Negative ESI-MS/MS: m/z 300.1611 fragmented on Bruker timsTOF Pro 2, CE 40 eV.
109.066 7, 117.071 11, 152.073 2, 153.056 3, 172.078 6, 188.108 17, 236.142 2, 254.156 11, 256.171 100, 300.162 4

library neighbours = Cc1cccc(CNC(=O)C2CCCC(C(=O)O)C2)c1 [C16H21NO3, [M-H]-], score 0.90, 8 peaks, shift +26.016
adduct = [M-H]-
candidate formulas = C18H23NO3 (+1.9 ppm), C16H25F2NS (+2.7 ppm), C8H21F2N7O3 (+3.3 ppm), C12H24N5O2P (+5.4 ppm), C12H25F2NO5 (-5.7 ppm); 16 CHNOPSFCl formulas within 10 ppm
formula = C18H23NO3
fragments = 256.171 C17H22NO-, 254.156 C17H20NO-, 188.108 C12H14NO-, 117.071 C9H9-, 109.066 C7H9O-
neutral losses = CO2 (carbon dioxide) to 256.171; CH2O2 (formic acid (or H2O + CO)) to 254.156
groups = carboxylic acid; amide; benzene ring
smiles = O=C(O)C1CCCC(C(=O)NCc2ccc(C3CC3)cc2)C1
name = 3-{[(4-cyclopropylphenyl)methyl]carbamoyl}cyclohexane-1-carboxylic acid
